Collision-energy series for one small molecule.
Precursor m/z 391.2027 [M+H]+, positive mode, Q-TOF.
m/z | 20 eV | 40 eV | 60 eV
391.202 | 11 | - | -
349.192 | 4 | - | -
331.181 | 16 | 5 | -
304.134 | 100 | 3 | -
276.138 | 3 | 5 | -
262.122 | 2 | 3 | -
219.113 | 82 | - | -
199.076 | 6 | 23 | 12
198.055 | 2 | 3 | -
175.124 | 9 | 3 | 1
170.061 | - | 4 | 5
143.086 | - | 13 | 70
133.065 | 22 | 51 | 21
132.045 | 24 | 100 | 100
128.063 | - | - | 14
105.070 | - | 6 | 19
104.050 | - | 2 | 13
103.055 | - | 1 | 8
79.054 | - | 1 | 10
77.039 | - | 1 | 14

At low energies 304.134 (C20H18NO2+) dominates the spectrum; 132.045 (C8H6NO+) does so at high energies.
{"fragments": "331.181 C22H23N2O+; 304.134 C20H18NO2+; 219.113 C12H15N2O2+; 199.076 C13H11O2+; 143.086 C11H11+; 133.065 C9H9O+; 132.045 C8H6NO+; 128.063 C10H8+", "formula": "C24H26N2O3", "smiles": "CCc1ccc(-c2ccc(C(=O)Nc3ccccc3CN(CC)C(C)=O)o2)cc1"}
